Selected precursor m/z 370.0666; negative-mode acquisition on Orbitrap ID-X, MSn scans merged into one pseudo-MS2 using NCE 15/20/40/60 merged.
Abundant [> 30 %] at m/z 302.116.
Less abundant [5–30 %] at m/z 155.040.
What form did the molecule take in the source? [M+Cl]-. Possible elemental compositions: C15H18ClN5S (+0.2 ppm), C17H15F2NO4 (+0.8 ppm), C12H13N7O5 (-1.8 ppm), C12H16ClF2N5O2 (+3.4 ppm); 37 CHNOPSFCl formulas within 5 ppm. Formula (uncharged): C17H15F2NO4. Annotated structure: O1COc2cc(C(C)(O)CNC(=O)c3ccc(F)cc3F)ccc21.
